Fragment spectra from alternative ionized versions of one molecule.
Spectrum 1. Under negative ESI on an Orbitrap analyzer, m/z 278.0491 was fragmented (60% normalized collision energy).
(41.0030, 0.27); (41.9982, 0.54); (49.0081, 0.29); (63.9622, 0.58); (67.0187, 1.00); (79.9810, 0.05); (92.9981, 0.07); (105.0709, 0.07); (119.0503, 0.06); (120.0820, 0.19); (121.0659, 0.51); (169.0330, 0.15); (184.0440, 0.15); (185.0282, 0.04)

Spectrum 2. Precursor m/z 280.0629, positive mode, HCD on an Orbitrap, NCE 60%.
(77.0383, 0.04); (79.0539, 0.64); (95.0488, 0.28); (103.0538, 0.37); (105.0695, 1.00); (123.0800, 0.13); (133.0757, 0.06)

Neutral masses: 279.0564 from 278.0491 as [M-H]-; 279.0556 from 280.0629 as [M+H]+.
1. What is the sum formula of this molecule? C13H13NO4S
2. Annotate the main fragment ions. from the [M+H]+ precursor, 105.0695 C8H9+; 103.0538 C8H7+; 77.0383 C6H5+
3. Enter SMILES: Cc1ccc(S(=O)(=O)NC(=O)c2ccco2)cc1C
